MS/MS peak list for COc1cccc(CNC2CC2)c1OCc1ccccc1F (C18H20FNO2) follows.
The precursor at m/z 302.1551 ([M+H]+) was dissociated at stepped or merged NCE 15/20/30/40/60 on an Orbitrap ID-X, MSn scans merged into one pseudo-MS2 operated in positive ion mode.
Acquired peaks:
strong [above 30% of base peak]: m/z 109.0446 [C7H6F+] 245.0972 [C15H14FO2+]
medium [5-30%]: m/z 213.0711 [C14H10FO+] 165.0698 [C13H9+] 83.0291 302.1552 [C18H21FNO2+] 91.0540 [C7H7+] 185.0760 [C13H10F+] 71.0490 162.1276 [C11H16N+] 123.0239 [C7H4FO+] 57.0134 183.0604 [C13H8F+] 65.0384
